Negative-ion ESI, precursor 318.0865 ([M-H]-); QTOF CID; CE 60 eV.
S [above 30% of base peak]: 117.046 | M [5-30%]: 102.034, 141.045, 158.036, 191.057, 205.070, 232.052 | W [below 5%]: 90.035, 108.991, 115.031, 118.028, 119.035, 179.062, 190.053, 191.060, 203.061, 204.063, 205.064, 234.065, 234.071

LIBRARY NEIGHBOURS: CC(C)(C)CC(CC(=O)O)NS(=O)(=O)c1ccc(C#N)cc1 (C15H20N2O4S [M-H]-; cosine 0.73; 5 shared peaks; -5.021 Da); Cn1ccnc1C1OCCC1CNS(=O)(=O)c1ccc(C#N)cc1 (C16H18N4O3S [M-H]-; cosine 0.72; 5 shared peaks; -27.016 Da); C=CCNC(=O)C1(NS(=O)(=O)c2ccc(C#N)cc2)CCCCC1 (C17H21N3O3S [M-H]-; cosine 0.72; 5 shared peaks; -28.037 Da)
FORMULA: C16H12F3N3O
SMILES: c1cccc2cnn(-c3ccc(NC(=O)CC(F)(F)F)cc3)c12
NAME: 3,3,3-trifluoro-N-[4-(1H-indazol-1-yl)phenyl]propanamide
